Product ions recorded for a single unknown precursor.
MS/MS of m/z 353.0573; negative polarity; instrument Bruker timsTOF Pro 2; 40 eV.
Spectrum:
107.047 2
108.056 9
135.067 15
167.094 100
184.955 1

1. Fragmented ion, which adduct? [M-H]-
2. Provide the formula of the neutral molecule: C15H16Cl2N4O2
3. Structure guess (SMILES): [nH]1cc(C2CN(C(=O)Cc3cccc(Cl)c3Cl)CC2OC)nn1
4. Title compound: 2-(2,3-dichlorophenyl)-1-[(3S,4S)-3-methoxy-4-(1H-1,2,3-triazol-4-yl)pyrrolidin-1-yl]ethan-1-one
